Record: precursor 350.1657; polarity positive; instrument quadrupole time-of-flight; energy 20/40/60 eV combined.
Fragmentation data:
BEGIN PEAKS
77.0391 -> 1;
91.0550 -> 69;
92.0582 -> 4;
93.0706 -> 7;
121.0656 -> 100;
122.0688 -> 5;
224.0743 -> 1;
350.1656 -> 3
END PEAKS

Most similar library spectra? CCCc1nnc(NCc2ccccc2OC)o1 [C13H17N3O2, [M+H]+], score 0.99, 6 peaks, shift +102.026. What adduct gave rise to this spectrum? [M+H]+. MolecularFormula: C16H23N5O2S. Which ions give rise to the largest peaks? 121.0656 C8H9O+, 93.0706 C7H9+, 91.0550 C7H7+. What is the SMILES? COc1ccccc1CN(C)C(=O)CSc1nnnn1CC(C)C.
